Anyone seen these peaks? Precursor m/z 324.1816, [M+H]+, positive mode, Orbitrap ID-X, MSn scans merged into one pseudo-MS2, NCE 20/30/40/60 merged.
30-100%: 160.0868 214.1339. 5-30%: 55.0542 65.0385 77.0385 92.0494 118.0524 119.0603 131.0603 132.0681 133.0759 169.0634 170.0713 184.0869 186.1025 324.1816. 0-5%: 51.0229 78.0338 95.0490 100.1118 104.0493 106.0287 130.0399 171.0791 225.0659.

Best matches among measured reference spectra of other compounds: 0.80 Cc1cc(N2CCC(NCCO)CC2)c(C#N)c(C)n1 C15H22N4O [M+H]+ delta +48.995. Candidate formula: C18H21N5O. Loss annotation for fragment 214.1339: C5H6N2O. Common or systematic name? 1-methyl-2-(3-{[(6-methylpyridazin-3-yl)oxy]methyl}pyrrolidin-1-yl)-1H-1,3-benzodiazole. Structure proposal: Cc1ccc(OCC2CCN(c3nc4ccccc4n3C)C2)nn1.
